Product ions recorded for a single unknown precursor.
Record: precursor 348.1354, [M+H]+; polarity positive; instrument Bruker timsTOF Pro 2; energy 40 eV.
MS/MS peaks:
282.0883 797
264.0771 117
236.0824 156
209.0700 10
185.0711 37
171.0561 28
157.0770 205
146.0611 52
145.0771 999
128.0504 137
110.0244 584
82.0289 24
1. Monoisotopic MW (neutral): 347.1270
2. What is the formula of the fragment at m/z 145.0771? C9H9N2+
3. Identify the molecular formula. C20H17N3O3
4. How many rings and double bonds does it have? 14
5. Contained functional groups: amide, imide, benzene ring, pyridine
6. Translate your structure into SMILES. O=C(CN1C(=O)C2C3C=CC(C3)C2C1=O)Nc1ccc2ccccc2n1
